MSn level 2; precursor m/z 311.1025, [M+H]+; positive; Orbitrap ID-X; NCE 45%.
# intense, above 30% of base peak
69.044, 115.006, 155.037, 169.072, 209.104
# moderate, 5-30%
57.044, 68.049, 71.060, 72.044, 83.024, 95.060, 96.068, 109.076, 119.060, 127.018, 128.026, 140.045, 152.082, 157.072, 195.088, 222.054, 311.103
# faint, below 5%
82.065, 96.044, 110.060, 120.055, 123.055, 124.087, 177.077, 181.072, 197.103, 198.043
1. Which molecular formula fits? C12H15ClN6O2
2. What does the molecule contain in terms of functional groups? methoxy; aniline nitrogen; pyrazole; aryl chloride
3. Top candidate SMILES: COc1nc(OC)nc(N2CC(Cn3cc(Cl)cn3)C2)n1
